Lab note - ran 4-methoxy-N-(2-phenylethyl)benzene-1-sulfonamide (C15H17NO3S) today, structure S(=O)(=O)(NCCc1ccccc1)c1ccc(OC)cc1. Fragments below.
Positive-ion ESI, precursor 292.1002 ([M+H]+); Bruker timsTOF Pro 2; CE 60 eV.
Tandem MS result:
(63.0230 52)
(77.0385 1000)
(79.0543 276)
(92.0258 804)
(95.0488 81)
(103.0546 265)
(105.0702 277)
(123.0447 47)
CCS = 161.5
